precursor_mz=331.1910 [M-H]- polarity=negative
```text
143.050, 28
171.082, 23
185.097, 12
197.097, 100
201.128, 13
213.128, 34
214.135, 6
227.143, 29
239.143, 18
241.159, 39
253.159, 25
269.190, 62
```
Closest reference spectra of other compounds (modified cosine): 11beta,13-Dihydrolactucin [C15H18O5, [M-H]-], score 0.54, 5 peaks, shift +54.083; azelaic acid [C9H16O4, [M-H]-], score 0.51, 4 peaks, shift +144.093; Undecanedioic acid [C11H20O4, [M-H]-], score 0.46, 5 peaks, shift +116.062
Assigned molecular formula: C20H28O4
Which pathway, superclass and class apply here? Terpenoids; Diterpenoids
Elucidated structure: C=CC1(C)C=C2C(=O)CC3C(C)(C)CCCC3(C(=O)O)C2(O)CC1
Substance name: sphaeropsidin C
Known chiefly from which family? Botryosphaeriaceae
Instrument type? Orbitrap ID-X
CE: NCE 60%
